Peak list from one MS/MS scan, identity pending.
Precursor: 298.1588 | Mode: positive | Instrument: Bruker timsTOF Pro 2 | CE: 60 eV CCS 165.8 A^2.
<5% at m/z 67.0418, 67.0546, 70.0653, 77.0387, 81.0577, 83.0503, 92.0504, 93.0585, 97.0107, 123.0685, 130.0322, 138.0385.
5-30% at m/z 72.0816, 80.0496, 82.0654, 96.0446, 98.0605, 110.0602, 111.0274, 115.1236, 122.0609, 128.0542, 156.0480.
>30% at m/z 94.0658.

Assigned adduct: [M+H]+. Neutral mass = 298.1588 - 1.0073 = 297.1515 Da.
Of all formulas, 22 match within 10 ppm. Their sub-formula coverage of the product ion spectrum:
C14H23N3O2S +1.4 ppm, 100%
C16H21F2NO2 -8.5 ppm, 84%
C14H20FN3O3 +8.9 ppm, 86%
Anyone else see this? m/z 128.0542 fits C6H10NS+ from C14H23N3O2S but nothing from C14H20FN3O3.
Fragment-based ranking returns C14H23N3O2S; error = +1.4 ppm, RDBE = 5.
Fragment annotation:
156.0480 C7H10NOS+, loss of C7H14N2O
128.0542 C6H10NS+, loss of C8H14N2O2
122.0609 C7H8NO+, loss of C7H16N2OS
94.0658 C6H8N+, loss of C8H16N2O2S
82.0654 C5H8N+, loss of C9H16N2O2S
Assigned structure CC1CN(C)CCN1C(=O)C1CSC2(C)CCC(=O)N12; molecular formula C14H23N3O2S.
